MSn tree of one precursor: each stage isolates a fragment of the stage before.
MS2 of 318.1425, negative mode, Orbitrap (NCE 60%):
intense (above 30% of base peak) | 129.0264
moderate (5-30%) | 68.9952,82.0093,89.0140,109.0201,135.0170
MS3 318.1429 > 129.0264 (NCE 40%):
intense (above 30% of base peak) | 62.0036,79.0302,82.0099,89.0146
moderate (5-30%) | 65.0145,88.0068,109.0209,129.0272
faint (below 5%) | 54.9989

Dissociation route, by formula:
C14H19F3N3O2- -(C9H16FNO2)-> C5H3F2N2-
1. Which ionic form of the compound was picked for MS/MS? [M-H]-
2. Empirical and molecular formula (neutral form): C14H20F3N3O2
3. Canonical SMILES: CC1(C)CC(NC(=O)Cn2ccc(C(F)(F)F)n2)C(C)(C)O1
